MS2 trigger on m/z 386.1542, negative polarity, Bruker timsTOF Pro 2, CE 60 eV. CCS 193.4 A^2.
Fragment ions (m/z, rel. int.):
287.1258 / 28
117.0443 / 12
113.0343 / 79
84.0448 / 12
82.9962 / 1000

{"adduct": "[M-H]-", "neutral_mass": "387.1617", "candidate_formulas": "C20H25N3O3S (-0.5 ppm), C13H19F6N7 (+2.2 ppm), C16H28ClF2NO5 (-2.4 ppm), C16H24F2N5O2P (-5.4 ppm); 96 CHNOPSFCl formulas within 10 ppm", "formula": "C20H25N3O3S", "fragments": "113.0343 C4H5N2O2-, 82.9962 C4H3S-", "groups": "amide; methoxy; aniline nitrogen; benzene ring; piperidine; thiophene", "smiles": "COc1ccccc1N1CCC(NC(=O)C(C)NC(=O)c2cccs2)CC1"}
